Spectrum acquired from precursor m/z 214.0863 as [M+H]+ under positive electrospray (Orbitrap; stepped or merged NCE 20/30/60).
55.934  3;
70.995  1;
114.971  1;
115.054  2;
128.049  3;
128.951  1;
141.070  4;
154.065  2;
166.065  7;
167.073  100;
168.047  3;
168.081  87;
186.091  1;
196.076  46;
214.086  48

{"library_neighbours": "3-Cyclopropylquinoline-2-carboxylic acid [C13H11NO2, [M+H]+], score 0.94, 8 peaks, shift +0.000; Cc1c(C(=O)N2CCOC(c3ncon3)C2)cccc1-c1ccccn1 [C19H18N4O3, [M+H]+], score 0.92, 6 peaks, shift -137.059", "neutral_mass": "213.0790", "candidate_formulas": "C13H11NO2 (+0.2 ppm), C5H15N3O4S (+3.3 ppm), C7H17Cl2N3 (-4.4 ppm); 7 CHNOPSFCl formulas within 5 ppm", "formula": "C13H11NO2", "rdbe": "9", "smiles": "O=C(O)C1(c2nccc3ccccc23)CC1", "name": "1-(isoquinolin-1-yl)cyclopropane-1-carboxylic acid"}
